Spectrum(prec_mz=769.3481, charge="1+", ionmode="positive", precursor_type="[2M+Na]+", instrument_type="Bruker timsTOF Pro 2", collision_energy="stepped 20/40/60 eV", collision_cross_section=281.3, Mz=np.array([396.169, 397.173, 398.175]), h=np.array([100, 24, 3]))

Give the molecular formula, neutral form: C23H23N3O2
Peak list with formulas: 396.169 C23H23N3NaO2+
